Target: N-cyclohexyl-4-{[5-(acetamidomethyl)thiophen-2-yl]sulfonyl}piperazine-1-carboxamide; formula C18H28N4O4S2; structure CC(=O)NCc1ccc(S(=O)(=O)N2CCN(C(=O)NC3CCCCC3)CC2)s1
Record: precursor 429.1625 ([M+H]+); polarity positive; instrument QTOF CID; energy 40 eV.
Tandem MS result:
large [over 30%]: 97.0108	112.0217	233.0419	156.0486	85.0762	149.0385. medium [5 to 30%]: 84.0681	304.0786.
CCS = 193.5
